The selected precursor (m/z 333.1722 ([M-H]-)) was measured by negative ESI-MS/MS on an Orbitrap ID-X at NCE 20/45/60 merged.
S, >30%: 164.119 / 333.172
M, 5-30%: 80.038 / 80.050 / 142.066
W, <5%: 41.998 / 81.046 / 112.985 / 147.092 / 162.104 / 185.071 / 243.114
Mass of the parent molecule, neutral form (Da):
334.1794
What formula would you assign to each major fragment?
185.071 C11H9N2O-; 164.119 C9H14N3-; 142.066 C10H8N-; 80.050 C5H6N-; 80.038 C4H4N2-
What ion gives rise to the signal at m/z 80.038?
C4H4N2-
Formula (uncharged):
C20H22N4O
Anyone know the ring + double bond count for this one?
12
2D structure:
O=C(c1ccc(-c2ccccc2)[nH]1)N1CCC(Cc2ncc[nH]2)CC1
